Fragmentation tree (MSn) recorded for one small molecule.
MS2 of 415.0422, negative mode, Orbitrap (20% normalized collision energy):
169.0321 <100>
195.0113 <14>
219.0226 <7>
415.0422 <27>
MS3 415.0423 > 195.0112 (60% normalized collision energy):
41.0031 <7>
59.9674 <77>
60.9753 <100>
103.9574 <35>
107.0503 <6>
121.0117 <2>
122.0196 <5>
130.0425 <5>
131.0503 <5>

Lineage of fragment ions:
C19H15N2O5S2- -(C10H8N2O2S)-> C9H7O3S-
ADDUCT: [M-H]-
FORMULA: C19H16N2O5S2
SMILES: Cc1ccc(S(=O)(=O)CC(=O)Nc2nc(-c3ccc4c(c3)OCO4)cs2)cc1
